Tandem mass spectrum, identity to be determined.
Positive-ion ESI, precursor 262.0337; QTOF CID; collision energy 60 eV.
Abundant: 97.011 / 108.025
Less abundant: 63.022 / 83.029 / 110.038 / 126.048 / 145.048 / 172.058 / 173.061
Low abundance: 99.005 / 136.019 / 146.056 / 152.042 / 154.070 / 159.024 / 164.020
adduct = [M+H-CH3OH]+
formula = C14H12FNO3S
smiles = COC(=O)c1ccc(F)c(NC(=O)Cc2cccs2)c1
